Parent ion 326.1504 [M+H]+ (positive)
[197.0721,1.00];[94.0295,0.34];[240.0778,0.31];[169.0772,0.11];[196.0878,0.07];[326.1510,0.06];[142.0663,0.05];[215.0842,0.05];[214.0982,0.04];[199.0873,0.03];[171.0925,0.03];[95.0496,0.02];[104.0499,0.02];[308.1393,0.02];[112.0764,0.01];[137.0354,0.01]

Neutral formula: C18H19N3O3
Annotated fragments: 240.0778 C13H10N3O2+, 197.0721 C12H9N2O+, 94.0295 C5H4NO+
Proposed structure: Cc1nc(-c2ccccc2)ncc1C(=O)NC1CCCC1C(=O)O
Instrument: Bruker timsTOF Pro 2
Which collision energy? 40 eV
Collision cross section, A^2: 182.0
